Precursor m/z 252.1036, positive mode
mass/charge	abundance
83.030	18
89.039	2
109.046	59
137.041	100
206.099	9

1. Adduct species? [M+H]+
2. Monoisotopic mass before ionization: 251.0958
3. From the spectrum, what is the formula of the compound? C13H14FNO3
4. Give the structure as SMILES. Cc1ccc(C(=O)NC2(C(=O)O)CCC2)cc1F
5. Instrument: Bruker timsTOF Pro 2
6. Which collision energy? stepped 20/40/60 eV
7. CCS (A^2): 154.6
